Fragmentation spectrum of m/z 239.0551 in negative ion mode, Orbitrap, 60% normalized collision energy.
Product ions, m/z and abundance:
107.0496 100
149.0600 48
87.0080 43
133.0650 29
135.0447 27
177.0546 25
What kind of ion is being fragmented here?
[M-H]-
Formula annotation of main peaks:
149.0600 C9H9O2-, 107.0496 C7H7O-, 87.0080 C3H3O3-
Neutral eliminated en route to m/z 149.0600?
C2H2O4
Which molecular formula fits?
C11H12O6
rdbe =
6
Enter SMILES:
O=C(O)CC(O)(Cc1ccc(O)cc1)C(=O)O
Identity:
Eucomic acid
